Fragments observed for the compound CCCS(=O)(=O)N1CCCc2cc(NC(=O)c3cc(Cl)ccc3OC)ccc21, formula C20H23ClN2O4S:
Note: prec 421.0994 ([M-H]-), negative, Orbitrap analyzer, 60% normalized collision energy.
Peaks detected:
63.9618 999
107.0165 480
64.9696 50
210.9756 45
228.9859 33
